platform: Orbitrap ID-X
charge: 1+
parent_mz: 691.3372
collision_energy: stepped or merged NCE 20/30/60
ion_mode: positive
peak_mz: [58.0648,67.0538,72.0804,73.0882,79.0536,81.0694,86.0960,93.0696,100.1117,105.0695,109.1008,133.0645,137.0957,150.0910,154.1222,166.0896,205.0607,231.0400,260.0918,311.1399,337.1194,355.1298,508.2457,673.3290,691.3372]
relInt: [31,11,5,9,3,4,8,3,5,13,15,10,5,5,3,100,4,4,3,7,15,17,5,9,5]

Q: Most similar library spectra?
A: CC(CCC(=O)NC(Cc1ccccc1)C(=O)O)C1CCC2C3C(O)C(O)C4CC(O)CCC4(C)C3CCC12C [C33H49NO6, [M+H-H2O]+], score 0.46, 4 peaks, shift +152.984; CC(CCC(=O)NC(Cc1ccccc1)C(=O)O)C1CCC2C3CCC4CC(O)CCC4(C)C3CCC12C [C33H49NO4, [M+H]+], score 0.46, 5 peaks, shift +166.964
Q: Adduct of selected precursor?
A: [M+H]+
Q: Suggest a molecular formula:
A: C34H50N4O9S
Q: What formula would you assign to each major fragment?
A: 166.0896 C6H16NO2S+; 86.0960 C5H12N+; 73.0882 C4H11N+; 67.0538 C5H7+; 58.0648 C3H8N+
Q: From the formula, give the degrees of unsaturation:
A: 12
Q: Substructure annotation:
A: lactone, lactam, sulfone, ketone, alcohol, tertiary amine, pyrrolidine
Q: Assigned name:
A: Dalfopristin
Q: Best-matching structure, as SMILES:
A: CCN(CC)CCS(=O)(=O)C1CCN2C(=O)c3coc(n3)CC(=O)CC(O)C=C(C)C=CCNC(=O)C=CC(C)C(C(C)C)OC(=O)C12
